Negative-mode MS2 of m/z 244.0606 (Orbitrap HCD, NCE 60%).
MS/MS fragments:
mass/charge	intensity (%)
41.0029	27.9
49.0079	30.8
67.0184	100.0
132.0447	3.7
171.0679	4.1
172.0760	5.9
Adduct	[M-H]-
Neutral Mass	245.0688
Fragments	172.0760 C11H10NO-; 171.0679 C11H9NO-; 132.0447 C8H6NO-; 67.0184 C4H3O-; 49.0079 C4H-
Formula	C13H11NO4
Groups	carboxylic acid, amide, benzene ring, furan
Smiles	Cc1cccc(C(=O)O)c1NC(=O)c1ccco1
